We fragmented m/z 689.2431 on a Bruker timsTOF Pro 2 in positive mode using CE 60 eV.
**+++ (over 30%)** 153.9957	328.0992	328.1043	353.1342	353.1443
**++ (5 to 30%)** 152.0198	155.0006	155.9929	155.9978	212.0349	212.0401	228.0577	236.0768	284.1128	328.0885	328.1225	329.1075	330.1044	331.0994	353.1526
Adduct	[2M+H]+
Formula	C18H20N2O3S
Smiles	Cc1ccccc1C1CN(C(=O)c2cc(C(N)=O)cs2)C(C)CO1
